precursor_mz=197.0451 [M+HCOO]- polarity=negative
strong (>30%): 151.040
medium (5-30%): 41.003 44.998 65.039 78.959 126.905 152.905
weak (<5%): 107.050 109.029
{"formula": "C8H8O3", "class": "Carbonyl compounds", "name": "3',5'-Dihydroxyacetophenone", "smiles": "CC(=O)c1cc(O)cc(O)c1", "instrument": "Orbitrap ID-X", "collision_energy": "merged NCE 20/30/60"}
